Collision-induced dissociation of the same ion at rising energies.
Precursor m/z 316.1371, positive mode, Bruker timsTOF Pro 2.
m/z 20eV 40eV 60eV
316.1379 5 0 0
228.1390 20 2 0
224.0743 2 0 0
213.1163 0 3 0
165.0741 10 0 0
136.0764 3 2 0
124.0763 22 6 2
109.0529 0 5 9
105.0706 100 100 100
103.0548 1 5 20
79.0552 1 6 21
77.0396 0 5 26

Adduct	[M+H]+
Formula	C18H21NO2S
Smiles	COc1ccccc1NC(=O)C(C)SCc1ccccc1C
